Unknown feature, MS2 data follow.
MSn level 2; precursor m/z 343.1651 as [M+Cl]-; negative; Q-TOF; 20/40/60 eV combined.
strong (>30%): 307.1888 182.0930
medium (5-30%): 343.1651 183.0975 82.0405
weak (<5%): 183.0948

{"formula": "C14H24N6O2", "smiles": "CC(C)n1nccc1NC(=O)NC1CCN(CC(N)=O)CC1"}
